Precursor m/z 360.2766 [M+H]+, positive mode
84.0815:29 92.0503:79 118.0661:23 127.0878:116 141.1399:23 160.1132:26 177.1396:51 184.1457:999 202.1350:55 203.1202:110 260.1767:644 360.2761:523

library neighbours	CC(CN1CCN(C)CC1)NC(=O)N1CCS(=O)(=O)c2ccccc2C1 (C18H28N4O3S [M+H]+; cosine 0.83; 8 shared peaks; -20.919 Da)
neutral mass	359.2685
formula	C20H33N5O
fragments	260.1767 C15H22N3O+, 203.1202 C12H15N2O+, 184.1457 C9H18N3O+, 127.0878 C6H11N2O+, 92.0503 C6H6N+
diagnostic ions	84.0815 = tetrahydropyridinium (piperidine type)
rdbe	7
groups	tertiary amine; urea; pyridine; piperidine; piperazine
smiles	CC(CN1CCN(C)CC1)NC(=O)N1CCC(Cc2cccnc2)CC1
instrument	Bruker timsTOF Pro 2
collision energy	20/40/60 eV combined
ccs	190.8
